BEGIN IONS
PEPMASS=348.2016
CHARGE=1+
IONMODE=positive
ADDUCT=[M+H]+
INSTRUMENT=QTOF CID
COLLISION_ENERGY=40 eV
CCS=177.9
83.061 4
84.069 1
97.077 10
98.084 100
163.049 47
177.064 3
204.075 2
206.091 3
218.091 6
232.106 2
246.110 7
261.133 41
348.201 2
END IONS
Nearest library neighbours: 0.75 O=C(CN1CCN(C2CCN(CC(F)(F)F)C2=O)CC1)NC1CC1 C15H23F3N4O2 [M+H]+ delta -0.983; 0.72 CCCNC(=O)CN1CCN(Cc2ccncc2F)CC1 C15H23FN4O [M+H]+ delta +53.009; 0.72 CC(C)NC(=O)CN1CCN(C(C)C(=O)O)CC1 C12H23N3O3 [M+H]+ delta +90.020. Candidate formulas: C17H28ClF2N3 (+1.0 ppm), C15H24F3N5O (+3.0 ppm), C14H28F3NO5 (+6.8 ppm), C16H30ClN3O3 (-9.3 ppm), C15H30ClN5S (+9.4 ppm); 24 CHNOPSFCl formulas within 10 ppm. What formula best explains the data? C15H24F3N5O. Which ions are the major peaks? 261.133 C11H16F3N4+; 163.049 C6H6F3N2+; 98.084 C5H10N2+. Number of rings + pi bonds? 5. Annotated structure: CCCNC(=O)CN1CCN(Cc2ccn(CC(F)(F)F)n2)CC1.
